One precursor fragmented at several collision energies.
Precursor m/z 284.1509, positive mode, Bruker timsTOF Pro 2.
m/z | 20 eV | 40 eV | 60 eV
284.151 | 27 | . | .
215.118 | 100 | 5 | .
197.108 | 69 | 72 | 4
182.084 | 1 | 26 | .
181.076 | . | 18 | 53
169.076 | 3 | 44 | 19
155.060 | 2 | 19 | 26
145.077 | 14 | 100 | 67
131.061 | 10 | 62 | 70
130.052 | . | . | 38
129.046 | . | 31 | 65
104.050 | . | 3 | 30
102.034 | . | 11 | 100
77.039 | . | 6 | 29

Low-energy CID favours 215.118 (C13H15N2O+), whereas high-energy CID favours 102.034 (C7H4N+).
Which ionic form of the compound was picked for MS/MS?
[M+H]+
Major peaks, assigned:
215.118 C13H15N2O+; 197.108 C13H13N2+; 182.084 C12H10N2+; 181.076 C12H9N2+; 169.076 C11H9N2+; 155.060 C10H7N2+; 145.077 C9H9N2+; 131.061 C8H7N2+
Composition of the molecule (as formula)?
C15H17N5O
Structural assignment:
N#Cc1ccc(N2CCCC(O)(Cn3ccnn3)C2)cc1
